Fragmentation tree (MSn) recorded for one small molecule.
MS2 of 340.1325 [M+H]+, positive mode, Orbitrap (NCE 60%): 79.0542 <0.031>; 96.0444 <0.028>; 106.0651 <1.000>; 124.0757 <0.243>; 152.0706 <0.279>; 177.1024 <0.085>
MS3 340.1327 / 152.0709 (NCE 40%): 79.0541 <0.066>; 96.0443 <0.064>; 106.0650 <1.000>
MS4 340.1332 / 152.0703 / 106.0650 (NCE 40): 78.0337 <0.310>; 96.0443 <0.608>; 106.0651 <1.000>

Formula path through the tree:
C15H22N3O4S+, minus C7H12N2O2S gives C8H10NO2+, minus CH2O2 gives C7H8N+
formula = C15H21N3O4S
smiles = C1CN(C(=O)C(C)NC(=O)c2ncccc2CC)CCS1(=O)=O
